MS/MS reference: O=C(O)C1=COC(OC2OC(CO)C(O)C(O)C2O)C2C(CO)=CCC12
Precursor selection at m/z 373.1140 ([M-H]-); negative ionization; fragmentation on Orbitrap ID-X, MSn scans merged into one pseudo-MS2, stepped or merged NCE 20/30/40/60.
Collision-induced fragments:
peaks <- data.frame(m_z = c(43.0187, 59.0134, 71.0134, 77.0395, 87.0082, 89.0239, 93.0343, 105.0344, 106.0423, 119.0346, 121.0656, 123.0448, 149.0604, 167.0709, 211.0605, 373.1133),
  i = c(10, 30, 8, 7, 5, 12, 6, 59, 9, 6, 8, 100, 57, 32, 49, 18))
